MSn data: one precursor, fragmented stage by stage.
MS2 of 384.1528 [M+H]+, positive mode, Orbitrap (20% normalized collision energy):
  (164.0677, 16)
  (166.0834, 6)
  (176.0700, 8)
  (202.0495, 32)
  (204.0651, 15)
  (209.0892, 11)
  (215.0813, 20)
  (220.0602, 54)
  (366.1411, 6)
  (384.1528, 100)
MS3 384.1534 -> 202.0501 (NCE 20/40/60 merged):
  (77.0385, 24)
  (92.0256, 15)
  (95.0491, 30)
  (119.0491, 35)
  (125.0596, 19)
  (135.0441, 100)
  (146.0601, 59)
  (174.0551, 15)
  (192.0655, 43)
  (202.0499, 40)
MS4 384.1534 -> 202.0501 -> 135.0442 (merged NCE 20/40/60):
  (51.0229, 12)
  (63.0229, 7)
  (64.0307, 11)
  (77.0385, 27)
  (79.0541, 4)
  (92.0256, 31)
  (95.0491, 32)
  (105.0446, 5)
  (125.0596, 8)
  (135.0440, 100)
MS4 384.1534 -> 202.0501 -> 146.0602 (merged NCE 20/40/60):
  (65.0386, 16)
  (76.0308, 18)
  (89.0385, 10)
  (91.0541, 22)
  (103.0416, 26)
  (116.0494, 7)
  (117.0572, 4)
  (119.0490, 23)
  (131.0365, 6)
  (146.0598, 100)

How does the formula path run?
C18H21F3N3O3+ -(C7H13F3N2)-> C11H8NO3+ -(C2O2)-> C9H8NO+
What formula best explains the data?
C18H20F3N3O3
Assigned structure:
COc1ccc(-c2ocnc2C(=O)NCC2CCN(CC(F)(F)F)C2)cc1
